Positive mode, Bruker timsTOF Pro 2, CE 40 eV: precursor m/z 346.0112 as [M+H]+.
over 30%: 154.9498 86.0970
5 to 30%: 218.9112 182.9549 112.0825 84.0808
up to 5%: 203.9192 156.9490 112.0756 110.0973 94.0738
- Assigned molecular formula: C13H16BrNO3S
- Resolved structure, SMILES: CCN(C(=O)CS(=O)(=O)c1ccc(Br)cc1)C1CC1
- Putative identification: 2-(4-bromobenzenesulfonyl)-N-cyclopropyl-N-ethylacetamide
